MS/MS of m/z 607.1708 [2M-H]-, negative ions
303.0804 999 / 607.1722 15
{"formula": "C15H16N2O3S", "instrument": "Bruker timsTOF Pro 2", "collision_energy": "20 eV", "ccs": "232.1"}
